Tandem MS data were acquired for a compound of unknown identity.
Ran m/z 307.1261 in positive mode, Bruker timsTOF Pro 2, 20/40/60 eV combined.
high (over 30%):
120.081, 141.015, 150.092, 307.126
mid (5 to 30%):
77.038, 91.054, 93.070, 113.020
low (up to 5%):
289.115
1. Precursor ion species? [M+H]+
2. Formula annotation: C16H16F2N2O2
3. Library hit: 2,4-difluoro-N-[(4-methoxy-3,5-dimethylpyridin-2-yl)methyl]benzamide
4. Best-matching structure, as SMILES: COc1c(C)cnc(CNC(=O)c2ccc(F)cc2F)c1C
